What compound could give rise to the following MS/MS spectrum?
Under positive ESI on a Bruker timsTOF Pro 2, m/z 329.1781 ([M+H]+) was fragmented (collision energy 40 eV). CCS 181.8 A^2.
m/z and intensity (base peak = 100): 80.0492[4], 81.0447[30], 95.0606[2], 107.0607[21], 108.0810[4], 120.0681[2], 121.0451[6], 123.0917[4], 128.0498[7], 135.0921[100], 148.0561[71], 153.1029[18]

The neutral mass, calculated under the [M+H]+ assumption, is 329.1781 - 1.0073 = 328.1708 Da.
Formula: C18H21FN4O, +2.7 ppm, RDBE 10 (one of 39 candidates at 10 ppm).
Major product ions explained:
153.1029 C8H13N2O+, loss of C10H9FN2
148.0561 C9H7FN+, loss of C9H15N3O
135.0921 C8H11N2+, loss of C10H11FN2O
128.0498 C9H6N+, loss of C9H16FN3O
123.0917 C7H11N2+, loss of C11H11FN2O
121.0451 C8H6F+, loss of C10H16N4O
108.0810 C7H10N+, loss of C11H12FN3O
107.0607 C6H7N2+, loss of C12H15FN2O
81.0447 C4H5N2+, loss of C14H17FN2O
Substructure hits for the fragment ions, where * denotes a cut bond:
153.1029 *C1CCCOC1c1ccn[nH]1
148.0561 *C(C)c1ccc(C#N)c(F)c1
128.0498 *c1cc(C(*)C)ccc1C#N
121.0451 *c1ccc(C(*)C)cc1F
Candidate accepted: CC(NCC1CCCOC1c1ccn[nH]1)c1ccc(C#N)c(F)c1, C18H21FN4O.
